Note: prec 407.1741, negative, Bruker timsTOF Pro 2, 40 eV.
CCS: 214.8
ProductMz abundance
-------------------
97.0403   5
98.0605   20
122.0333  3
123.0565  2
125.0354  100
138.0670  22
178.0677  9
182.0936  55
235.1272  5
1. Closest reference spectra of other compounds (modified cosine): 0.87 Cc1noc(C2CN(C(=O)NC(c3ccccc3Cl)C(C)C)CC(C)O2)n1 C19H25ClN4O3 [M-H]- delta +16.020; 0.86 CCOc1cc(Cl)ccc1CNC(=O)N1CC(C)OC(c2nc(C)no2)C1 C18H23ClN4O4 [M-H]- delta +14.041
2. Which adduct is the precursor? [M+HCOO]-
3. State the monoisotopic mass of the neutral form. 362.1754
4. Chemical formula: C18H23FN4O3
5. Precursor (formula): C19H24FN4O5-
6. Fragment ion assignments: 182.0936 C8H12N3O2-; 138.0670 C6H8N3O-; 125.0354 C5H5N2O2-
7. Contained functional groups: urea, benzene ring, morpholine, aryl fluoride
8. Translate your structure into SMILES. Cc1noc(C2CN(C(=O)NC(C)c3ccc(F)c(C)c3)CC(C)O2)n1
